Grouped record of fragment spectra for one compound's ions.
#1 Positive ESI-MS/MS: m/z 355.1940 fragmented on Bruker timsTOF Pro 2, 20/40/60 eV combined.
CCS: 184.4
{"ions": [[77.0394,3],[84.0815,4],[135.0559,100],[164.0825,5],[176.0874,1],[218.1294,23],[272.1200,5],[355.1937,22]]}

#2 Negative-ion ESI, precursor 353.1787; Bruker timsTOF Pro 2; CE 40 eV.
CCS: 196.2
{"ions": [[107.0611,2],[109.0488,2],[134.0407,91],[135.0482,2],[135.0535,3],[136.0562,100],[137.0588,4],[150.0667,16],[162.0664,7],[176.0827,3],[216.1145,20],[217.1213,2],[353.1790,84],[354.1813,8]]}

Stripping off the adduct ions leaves 354.1867 from 355.1940 as [M+H]+; 354.1860 from 353.1787 as [M-H]-.
Formula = C20H23FN4O
Fragments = from the [M-H]- precursor, 216.1145 C12H14N3O-; 162.0664 C8H8N3O-; 150.0667 C7H8N3O-; 136.0562 C8H7FN-; 134.0407 C8H5FN-
Name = 1-(1-{1H,4H,5H,6H-cyclopenta[c]pyrazole-3-carbonyl}piperidin-4-yl)-5-fluoro-2,3-dihydro-1H-indole
Smiles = O=C(c1n[nH]c2c1CCC2)N1CCC(N2CCc3cc(F)ccc32)CC1
